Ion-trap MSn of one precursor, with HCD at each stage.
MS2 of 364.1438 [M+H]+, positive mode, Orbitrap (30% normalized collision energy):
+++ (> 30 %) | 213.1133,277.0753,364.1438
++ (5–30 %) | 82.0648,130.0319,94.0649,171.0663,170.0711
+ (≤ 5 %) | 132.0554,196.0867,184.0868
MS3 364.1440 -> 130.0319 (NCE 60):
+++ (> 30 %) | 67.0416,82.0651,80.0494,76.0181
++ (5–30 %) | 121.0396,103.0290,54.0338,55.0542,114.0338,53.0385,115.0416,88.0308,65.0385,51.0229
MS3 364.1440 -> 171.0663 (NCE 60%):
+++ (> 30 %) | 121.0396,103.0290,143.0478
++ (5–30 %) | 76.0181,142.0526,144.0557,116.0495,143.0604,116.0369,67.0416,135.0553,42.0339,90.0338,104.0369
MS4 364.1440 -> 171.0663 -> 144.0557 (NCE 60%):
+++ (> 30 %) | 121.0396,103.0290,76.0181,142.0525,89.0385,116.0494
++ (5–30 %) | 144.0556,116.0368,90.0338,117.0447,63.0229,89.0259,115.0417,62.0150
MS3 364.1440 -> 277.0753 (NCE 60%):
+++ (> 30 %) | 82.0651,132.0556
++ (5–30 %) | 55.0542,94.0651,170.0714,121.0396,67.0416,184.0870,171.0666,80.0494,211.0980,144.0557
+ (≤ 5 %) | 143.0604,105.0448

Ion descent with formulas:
C16H22N5O3S+ -(C11H14N4O2)-> C5H8NOS+
C16H22N5O3S+ -(C4H9NO)-> C12H13N4O2S+
formula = C16H21N5O3S
smiles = N#Cc1ccc(N2CC3CCN(S(=O)(=O)N4CCOCC4)C3C2)nc1
